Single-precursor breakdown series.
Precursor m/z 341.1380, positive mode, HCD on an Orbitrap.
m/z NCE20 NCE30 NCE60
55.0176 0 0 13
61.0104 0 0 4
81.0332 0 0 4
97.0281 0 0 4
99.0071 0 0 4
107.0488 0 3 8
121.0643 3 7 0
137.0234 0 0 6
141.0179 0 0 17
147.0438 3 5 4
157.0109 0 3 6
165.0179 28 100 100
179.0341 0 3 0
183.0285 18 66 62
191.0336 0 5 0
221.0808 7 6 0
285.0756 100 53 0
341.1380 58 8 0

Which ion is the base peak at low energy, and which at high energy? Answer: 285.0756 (C16H13O5+) and 165.0179 (C8H5O4+), respectively.
What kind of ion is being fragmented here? [M+H]+. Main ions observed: 285.0756 C16H13O5+, 165.0179 C8H5O4+, 55.0176 C3H3O+. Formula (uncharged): C20H20O5. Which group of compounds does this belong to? Flavonoids. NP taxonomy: Shikimates and Phenylpropanoids > Flavonoids > Flavanones. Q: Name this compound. 8-Prenylnaringenin. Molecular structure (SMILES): CC(C)=CCc1c(O)cc(O)c2c1OC(c1ccc(O)cc1)CC2=O.
